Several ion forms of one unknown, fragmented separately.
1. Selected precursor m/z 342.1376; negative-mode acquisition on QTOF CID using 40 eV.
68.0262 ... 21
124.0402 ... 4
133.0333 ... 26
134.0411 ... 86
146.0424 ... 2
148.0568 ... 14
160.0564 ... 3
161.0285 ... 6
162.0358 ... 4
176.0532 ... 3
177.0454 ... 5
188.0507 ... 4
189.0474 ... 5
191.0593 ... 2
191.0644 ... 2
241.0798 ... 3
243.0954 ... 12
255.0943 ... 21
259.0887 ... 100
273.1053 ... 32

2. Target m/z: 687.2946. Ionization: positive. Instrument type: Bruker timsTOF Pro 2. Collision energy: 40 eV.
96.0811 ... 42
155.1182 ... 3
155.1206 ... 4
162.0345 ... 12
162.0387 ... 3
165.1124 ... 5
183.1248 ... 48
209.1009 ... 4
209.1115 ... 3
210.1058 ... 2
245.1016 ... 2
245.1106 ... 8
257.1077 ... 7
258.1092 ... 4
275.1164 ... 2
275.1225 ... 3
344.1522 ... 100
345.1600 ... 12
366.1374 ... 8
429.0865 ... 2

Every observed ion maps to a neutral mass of 343.1449 from 342.1376 as [M-H]-; 343.1437 from 687.2946 as [2M+H]+.
Formula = C17H18FN5O2
Fragments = from the [2M+H]+ precursor, 344.1522 C17H19FN5O2+, 162.0345 C9H5FNO+, 96.0811 C6H10N+
Smiles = O=C(c1cc2cc(F)ccc2[nH]1)N1CCCC(O)(Cn2ccnn2)C1
